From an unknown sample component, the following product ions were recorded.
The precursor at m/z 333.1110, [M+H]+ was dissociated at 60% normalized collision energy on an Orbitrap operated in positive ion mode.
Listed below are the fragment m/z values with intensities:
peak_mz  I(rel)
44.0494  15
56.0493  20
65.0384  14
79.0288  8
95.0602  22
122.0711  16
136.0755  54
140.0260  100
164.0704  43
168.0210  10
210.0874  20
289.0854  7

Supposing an [M+H]+ ion, M works out to 333.1110 - 1.0073 = 332.1037 Da.
40 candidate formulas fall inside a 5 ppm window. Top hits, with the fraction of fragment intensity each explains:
C15H17N4O3P -0.3 ppm, 97%
C16H17ClN4O2 -0.8 ppm, 100%
C11H14F2N6O4 -2.2 ppm, 100%
C12H18FN4O4P -3.8 ppm, 100%
C13H18ClFN4O3 -4.3 ppm, 100%
Coverage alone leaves C16H17ClN4O2 and C11H14F2N6O4 tied. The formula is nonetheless C16H17ClN4O2 (-0.8 ppm, RDBE 10).
Main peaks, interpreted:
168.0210 C8H7ClNO+, loss of C8H11N3O
140.0260 C7H7ClN+, loss of C9H11N3O2
136.0755 C8H10NO+, loss of C8H8ClN3O
122.0711 C6H8N3+, loss of C10H10ClNO2
79.0288 C4H3N2+, loss of C12H15ClN2O2
56.0493 C3H6N+, loss of C13H12ClN3O2
44.0494 C2H6N+, loss of C14H12ClN3O2
Structural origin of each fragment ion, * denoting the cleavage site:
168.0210 *C(=O)Nc1ccc(C)c(Cl)c1
140.0260 *Nc1ccc(C)c(Cl)c1
136.0755 *C(=O)Nc1ccc(C)c(*)c1
79.0288 *c1ccc(*)nn1
Best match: c1cc(C)c(Cl)cc1NC(=O)c1ccc(N2CCOCC2)nn1 [C16H17ClN4O2]
